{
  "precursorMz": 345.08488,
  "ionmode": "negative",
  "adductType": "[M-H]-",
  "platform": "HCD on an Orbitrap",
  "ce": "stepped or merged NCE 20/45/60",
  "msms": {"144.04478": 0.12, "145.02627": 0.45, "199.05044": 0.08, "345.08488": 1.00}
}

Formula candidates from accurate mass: C15H17ClF6 (-0.4 ppm), C18H13F3N2O2 (-2.2 ppm), C11H22O10S (-3.5 ppm), C9H15FN10S2 (+4.3 ppm); 54 CHNOPSFCl formulas within 5 ppm. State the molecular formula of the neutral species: C18H13F3N2O2. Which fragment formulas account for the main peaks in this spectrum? 199.05044 C11H7N2O2-, 145.02627 C7H4F3-, 144.04478 C9H6NO-.
